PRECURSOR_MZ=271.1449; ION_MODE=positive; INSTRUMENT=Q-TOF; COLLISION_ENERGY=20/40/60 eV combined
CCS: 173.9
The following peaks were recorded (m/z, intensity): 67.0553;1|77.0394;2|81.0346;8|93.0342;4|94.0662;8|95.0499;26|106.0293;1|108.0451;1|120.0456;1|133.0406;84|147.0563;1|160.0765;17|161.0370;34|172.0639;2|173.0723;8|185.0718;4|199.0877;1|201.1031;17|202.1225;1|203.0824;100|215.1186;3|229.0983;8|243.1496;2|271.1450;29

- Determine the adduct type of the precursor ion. [M+H-CH3OH]+
- List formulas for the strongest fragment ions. 203.0824 C11H11N2O2+; 133.0406 C7H5N2O+; 95.0499 C6H7O+
- Precursor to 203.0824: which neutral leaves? C5H8
- So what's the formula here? C17H22N2O3
- Which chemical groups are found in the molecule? methoxy; benzene ring
- SMILES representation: c1(-c2ccc(OC(C)C)cc2)noc(C(C)(OC)C2CC2)n1
